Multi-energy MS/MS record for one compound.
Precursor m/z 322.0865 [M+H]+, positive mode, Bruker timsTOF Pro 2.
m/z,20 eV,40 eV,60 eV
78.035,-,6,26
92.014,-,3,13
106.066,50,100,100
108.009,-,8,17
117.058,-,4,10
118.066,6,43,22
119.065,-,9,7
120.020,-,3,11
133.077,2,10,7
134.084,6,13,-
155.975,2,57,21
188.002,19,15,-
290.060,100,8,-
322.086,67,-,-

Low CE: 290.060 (C13H12N3O3S+) most intense. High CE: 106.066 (C7H8N+) most intense.
{"formula": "C14H15N3O4S", "smiles": "COC(=O)c1cc(S(=O)(=O)N2CC(c3ccccn3)C2)c[nH]1"}
